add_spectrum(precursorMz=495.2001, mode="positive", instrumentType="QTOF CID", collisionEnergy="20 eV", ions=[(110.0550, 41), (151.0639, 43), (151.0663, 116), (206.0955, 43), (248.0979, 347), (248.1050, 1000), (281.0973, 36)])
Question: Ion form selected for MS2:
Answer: [2M+H]+
Question: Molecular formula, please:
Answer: C12H13N3O3
Question: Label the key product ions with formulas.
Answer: 248.1050 C12H14N3O3+
Question: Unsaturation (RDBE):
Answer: 8
Question: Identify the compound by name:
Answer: N-{4-[(5-methyl-1,3,4-oxadiazol-2-yl)methoxy]phenyl}acetamide
Question: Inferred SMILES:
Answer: c1cc(OCc2nnc(C)o2)ccc1NC(C)=O
